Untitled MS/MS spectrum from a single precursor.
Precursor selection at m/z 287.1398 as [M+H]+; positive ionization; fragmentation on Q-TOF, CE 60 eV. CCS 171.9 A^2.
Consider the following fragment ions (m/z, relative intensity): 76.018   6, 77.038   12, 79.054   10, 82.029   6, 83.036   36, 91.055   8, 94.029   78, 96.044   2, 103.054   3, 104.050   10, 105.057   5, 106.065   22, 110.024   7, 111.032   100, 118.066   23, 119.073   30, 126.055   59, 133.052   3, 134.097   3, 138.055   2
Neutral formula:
C16H18N2O3
Structure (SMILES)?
CCc1ccccc1NC(=O)COc1ccc(OC)nc1
